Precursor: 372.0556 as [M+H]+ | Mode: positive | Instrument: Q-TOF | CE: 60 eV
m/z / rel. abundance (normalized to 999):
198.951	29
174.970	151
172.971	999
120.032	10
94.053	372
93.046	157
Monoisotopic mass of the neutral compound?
371.0481
Which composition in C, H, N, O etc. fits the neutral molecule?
C14H18BrN3O4
From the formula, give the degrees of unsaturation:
7
Which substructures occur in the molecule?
ester, methoxy, urea, pyridine, aryl bromide
Enter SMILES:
COC(=O)CC1(NC(=O)Nc2ccncc2Br)CCOCC1
